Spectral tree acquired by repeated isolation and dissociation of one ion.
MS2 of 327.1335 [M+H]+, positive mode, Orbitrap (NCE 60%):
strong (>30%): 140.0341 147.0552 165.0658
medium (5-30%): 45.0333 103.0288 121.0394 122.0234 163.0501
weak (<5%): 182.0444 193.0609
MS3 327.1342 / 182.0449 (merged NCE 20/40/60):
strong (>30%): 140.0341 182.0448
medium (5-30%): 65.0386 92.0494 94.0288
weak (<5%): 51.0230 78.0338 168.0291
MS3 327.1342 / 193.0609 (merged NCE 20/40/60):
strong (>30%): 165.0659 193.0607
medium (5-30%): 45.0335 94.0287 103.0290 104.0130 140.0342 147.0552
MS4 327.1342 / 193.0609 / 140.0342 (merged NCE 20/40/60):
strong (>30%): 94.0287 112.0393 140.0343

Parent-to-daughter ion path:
C18H19N2O4+, minus C9H10O gives C9H9N2O3+, minus C3H3N gives C6H6NO3+
Which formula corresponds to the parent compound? C18H18N2O4
Proposed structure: COC(=O)c1cccc(C(=O)N2CCOc3ccccc3C2C)n1
